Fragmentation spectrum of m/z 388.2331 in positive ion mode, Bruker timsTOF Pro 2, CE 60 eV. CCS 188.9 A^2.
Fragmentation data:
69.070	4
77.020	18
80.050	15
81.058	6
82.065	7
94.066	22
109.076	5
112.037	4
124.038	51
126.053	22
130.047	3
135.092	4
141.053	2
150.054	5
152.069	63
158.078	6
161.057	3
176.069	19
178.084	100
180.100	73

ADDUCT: [M+H]+
FORMULA: C18H28F3N5O
SMILES: CCn1cc(C2NC(=O)CCC2NC2CCN(CCC(F)(F)F)CC2)cn1
